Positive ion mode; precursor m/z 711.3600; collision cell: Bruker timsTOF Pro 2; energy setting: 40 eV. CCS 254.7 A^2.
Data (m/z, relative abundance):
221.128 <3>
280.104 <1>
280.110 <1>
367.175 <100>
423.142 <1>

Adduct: [2M+Na]+. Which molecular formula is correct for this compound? C18H24N4O3. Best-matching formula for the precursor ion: C36H48N8NaO6+. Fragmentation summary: 367.175 C18H24N4NaO3+. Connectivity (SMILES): c1ccccc1-c1noc(CN2CCCC(O)(CC(=O)N(C)C)C2)n1. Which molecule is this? 2-{3-hydroxy-1-[(3-phenyl-1,2,4-oxadiazol-5-yl)methyl]piperidin-3-yl}-N,N-dimethylacetamide.
